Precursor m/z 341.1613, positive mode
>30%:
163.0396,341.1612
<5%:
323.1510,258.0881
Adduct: [M+H]+
Formula: C18H20N4O3
Smiles: O=C(c1ccc2c(c1)OCCO2)N1CCC(Nc2cccnn2)CC1
Name: N-[1-(2,3-dihydro-1,4-benzodioxine-6-carbonyl)piperidin-4-yl]pyridazin-3-amine
Instrument: Bruker timsTOF Pro 2
Collision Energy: 20 eV
Ccs: 180.5
